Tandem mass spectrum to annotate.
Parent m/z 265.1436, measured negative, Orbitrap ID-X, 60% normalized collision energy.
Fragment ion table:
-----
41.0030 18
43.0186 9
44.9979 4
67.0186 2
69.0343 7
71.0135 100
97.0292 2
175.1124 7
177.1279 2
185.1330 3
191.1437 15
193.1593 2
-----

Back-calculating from [M-H]-, 265.1436 + 1.0073 yields a neutral mass of 266.1509 Da.
6 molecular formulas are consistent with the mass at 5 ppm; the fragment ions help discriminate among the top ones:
C9H23N4O3P +0.4 ppm, 97%
C8H19FN6O3 +2.3 ppm, 97%
C15H22O4 -3.5 ppm, 100%
Candidate C15H22O4 preferred (-3.5 ppm, RDBE 5); candidates such as C9H23N4O3P achieve the same coverage only with more heteroatom kinds.
Explained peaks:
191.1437 C13H19O-, loss of C2H2O3
175.1124 C12H15O-, loss of C3H6O3
71.0135 C3H3O2-, loss of C12H18O2
69.0343 C4H5O-, loss of C11H16O3
44.9979 CHO2-, loss of C14H20O2
43.0186 C2H3O-, loss of C13H18O3
41.0030 C2HO-, loss of C13H20O3
Fragment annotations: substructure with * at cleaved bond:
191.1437 *C1=CCC2C(C)(C)CCCC2(C)C1(*)O
This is 1,9b-dihydroxy-6,6,9a-trimethyl-1,5,5a,7,8,9-hexahydrobenzo[e][2]benzofuran-3-one (C15H22O4): CC1(C)CCCC2(C)C1CC=C1C(=O)OC(O)C12O
